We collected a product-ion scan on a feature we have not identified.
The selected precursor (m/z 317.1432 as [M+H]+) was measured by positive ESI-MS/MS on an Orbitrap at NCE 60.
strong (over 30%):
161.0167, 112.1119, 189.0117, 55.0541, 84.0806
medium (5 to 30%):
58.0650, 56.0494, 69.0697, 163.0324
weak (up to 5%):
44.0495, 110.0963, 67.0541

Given [M+H]+, one obtains M = 317.1432 - 1.0073 = 316.1359 Da.
formula_candidates=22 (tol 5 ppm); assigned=C16H20N4OS; error=+0.4 ppm; rdbe=9
Formulas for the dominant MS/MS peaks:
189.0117 C9H5N2OS+, loss of C7H16N2
163.0324 C8H7N2S+, loss of C8H14N2O
161.0167 C8H5N2S+, loss of C8H16N2O
112.1119 C7H14N+, loss of C9H7N3OS
84.0806 C5H10N+, loss of C11H11N3OS; tetrahydropyridinium (piperidine type)
69.0697 C5H9+, loss of C11H12N4OS
58.0650 C3H8N+, loss of C13H13N3OS
56.0494 C3H6N+, loss of C13H15N3OS
55.0541 C4H7+, loss of C12H14N4OS
Cleavage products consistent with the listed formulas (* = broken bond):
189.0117 *C(=O)c1cnc(-c2ccccn2)s1
163.0324 *c1cnc(-c2ccccn2)s1
161.0167 *c1cnc(-c2ccccn2)s1
112.1119 *C1CCN(CC)CC1
Identified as CCN1CCC(NC(=O)c2cnc(-c3ccccn3)s2)CC1 (molecular formula C16H20N4OS).
